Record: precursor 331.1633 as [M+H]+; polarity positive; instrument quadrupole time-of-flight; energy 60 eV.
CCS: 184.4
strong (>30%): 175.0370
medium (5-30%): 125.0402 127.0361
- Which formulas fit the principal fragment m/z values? 175.0370 C8H6F3O+
- Neutral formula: C16H21F3N2O2
- Propose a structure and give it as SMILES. CC(C)Oc1ccc(CNC(=O)C2CCNC2)c(C(F)(F)F)c1
